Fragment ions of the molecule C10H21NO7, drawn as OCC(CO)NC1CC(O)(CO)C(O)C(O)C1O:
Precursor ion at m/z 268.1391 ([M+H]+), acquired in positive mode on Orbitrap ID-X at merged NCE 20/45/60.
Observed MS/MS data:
<pre>
mz=44.0494 int=37 [C2H6N+]
mz=56.0494 int=34 [C3H6N+]
mz=67.0541 int=90
mz=68.0493 int=33 [C4H6N+]
mz=74.0598 int=158 [C3H8NO+]
mz=92.0704 int=160 [C3H10NO2+]
mz=95.0490 int=89
mz=104.0704 int=33 [C4H10NO2+]
mz=111.0439 int=58 [C6H7O2+]
mz=116.0705 int=60 [C5H10NO2+]
mz=123.0440 int=34 [C7H7O2+]
mz=134.0810 int=45 [C5H12NO3+]
mz=250.1288 int=61 [C10H20NO6+]
mz=268.1395 int=1000 [C10H22NO7+]
</pre>
